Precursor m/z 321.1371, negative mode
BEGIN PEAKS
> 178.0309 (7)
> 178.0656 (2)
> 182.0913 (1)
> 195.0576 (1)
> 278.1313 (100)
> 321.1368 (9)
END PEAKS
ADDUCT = [M-H]-
FORMULA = C15H19FN4O3
FRAGMENTS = 278.1313 C14H17FN3O2-; 178.0309 C9H5FNO2-
NEUTRAL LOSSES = CHNO (isocyanic acid) to 278.1313
RDBE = 8
SMILES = NC(=O)N1CCCN(C(=O)CNC(=O)c2cccc(F)c2)CC1
INSTRUMENT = Bruker timsTOF Pro 2
COLLISION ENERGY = 20 eV
CCS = 171.3
